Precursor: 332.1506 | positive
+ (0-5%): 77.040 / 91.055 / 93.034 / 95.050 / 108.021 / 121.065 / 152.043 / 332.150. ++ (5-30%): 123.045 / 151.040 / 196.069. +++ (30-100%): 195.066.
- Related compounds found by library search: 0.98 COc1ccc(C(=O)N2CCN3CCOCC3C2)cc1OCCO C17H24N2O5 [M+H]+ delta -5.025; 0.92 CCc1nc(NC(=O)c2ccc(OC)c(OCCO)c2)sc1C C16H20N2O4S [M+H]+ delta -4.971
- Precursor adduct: [M+H]+
- Monoisotopic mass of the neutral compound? 331.1420
- Formula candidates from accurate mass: C10H23ClFN5O4 (+3.2 ppm), C14H17F4N5 (+4.0 ppm), C18H21NO5 (+4.1 ppm); 41 CHNOPSFCl formulas within 10 ppm
- Chemical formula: C18H21NO5
- Parent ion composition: C18H22NO5+
- Annotate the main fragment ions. 195.066 C10H11O4+; 151.040 C8H7O3+; 123.045 C7H7O2+; 108.021 C6H4O2+; 77.040 C6H5+
- Compound: 2-{5-[2-(furan-2-yl)pyrrolidine-1-carbonyl]-2-methoxyphenoxy}ethan-1-ol
- What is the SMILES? COc1ccc(C(=O)N2CCCC2c2ccco2)cc1OCCO
- Instrument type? Bruker timsTOF Pro 2
- Collision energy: 20/40/60 eV combined
